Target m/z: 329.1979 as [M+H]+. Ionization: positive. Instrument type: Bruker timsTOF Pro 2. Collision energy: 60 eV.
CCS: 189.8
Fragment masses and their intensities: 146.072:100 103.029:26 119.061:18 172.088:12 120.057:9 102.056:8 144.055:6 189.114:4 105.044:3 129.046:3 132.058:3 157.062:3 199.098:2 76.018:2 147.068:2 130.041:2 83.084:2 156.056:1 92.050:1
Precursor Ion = C18H25N4O2+
Formula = C18H24N4O2
Rdbe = 9
Smiles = N#Cc1ccc(N2CCN(C(=O)COC3CCCCC3)CC2)nc1
